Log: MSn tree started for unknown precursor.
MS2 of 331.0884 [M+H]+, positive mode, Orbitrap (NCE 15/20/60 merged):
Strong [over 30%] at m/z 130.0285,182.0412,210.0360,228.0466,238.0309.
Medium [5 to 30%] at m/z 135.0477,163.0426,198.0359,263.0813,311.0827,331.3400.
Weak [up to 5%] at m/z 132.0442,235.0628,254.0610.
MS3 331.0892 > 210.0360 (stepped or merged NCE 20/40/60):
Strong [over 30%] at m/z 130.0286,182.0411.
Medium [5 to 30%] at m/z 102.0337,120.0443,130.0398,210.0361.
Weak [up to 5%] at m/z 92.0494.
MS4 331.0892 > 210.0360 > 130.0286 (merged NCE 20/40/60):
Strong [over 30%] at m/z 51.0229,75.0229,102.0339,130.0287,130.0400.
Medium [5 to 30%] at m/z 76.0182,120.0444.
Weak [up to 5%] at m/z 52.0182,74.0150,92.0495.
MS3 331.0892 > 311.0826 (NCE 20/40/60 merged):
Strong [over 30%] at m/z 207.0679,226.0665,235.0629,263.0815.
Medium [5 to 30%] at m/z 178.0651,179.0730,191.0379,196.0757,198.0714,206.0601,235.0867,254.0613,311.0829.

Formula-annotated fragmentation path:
C17H13F2N2O3+ -(C7H7NO)-> C10H6F2NO2+ -(C2H2F2O)-> C8H4NO+
C17H13F2N2O3+ -(FH)-> C17H12FN2O3+
Q: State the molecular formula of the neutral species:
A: C17H12F2N2O3
Q: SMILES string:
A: O=C(CN1C(=O)c2ccccc2C(F)(F)C1=O)Nc1ccccc1
